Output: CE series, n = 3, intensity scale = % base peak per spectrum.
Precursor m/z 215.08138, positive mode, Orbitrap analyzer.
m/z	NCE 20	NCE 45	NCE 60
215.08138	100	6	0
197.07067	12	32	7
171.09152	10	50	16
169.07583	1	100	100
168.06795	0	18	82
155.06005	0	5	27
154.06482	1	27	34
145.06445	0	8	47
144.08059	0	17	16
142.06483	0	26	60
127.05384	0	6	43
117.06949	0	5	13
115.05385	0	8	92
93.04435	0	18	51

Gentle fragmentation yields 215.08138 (C12H11N2O2+) as the main ion, while stronger fragmentation makes 169.07583 (C11H9N2+) the main ion.
- Ionized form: [M+H]+
- Identify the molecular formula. C12H10N2O2
- Deduced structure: Nc1c(C(=O)O)ccnc1-c1ccccc1
- Putative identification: 3-amino-2-phenylpyridine-4-carboxylic acid
